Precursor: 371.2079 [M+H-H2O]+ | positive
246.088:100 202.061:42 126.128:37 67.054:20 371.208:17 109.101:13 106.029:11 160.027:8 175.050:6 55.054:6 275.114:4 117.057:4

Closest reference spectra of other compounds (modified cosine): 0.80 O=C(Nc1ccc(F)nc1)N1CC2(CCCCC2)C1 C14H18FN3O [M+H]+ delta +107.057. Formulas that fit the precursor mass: C11H30FN8O4P (+0.1 ppm), C20H28N4O4 (+0.3 ppm), C14H34Cl2N6O2 (-2.2 ppm); 37 CHNOPSFCl formulas within 5 ppm. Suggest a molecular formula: C20H28N4O4. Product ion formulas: 246.088 C12H12N3O3+; 202.061 C10H8N3O2+; 175.050 C9H7N2O2+; 160.027 C8H4N2O2+; 126.128 C8H16N+; 109.101 C8H13+; 67.054 C5H7+; 55.054 C4H7+. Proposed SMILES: C1CCCCCC1(O)CNC(=O)Nc1ccc2nc(N3CCOCC3)oc2c1. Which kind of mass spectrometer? Orbitrap ID-X, MSn scans merged into one pseudo-MS2. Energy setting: merged NCE 20/30/40/60.
